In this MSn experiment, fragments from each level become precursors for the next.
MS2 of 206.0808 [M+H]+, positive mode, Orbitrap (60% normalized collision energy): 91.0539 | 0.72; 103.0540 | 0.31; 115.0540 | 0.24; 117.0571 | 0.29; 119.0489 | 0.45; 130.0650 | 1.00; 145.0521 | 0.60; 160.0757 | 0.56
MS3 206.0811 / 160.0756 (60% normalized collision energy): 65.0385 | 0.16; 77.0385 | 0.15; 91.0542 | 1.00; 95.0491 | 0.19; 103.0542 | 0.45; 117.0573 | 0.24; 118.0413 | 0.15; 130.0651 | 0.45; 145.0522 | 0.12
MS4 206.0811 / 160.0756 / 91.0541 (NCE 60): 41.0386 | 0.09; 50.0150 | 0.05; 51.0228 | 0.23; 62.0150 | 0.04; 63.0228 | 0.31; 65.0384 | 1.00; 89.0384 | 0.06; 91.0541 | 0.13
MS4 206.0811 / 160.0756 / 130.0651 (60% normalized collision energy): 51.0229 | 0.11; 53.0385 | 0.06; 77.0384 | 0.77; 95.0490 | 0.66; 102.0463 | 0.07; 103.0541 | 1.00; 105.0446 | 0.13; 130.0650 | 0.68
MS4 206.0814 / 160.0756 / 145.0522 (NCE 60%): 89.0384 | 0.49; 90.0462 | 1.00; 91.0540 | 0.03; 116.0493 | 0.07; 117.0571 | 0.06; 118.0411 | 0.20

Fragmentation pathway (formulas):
C11H12NO3+, minus CH2O2 gives C10H10NO+, minus C3H3NO gives C7H7+
C11H12NO3+, minus CH2O2 gives C10H10NO+, minus CH2O gives C9H8N+
C11H12NO3+, minus CH2O2 gives C10H10NO+, minus CH3 gives C9H7NO+
{"formula": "C11H11NO3", "smiles": "O=C1c2ccccc2CCN1CC(=O)O"}
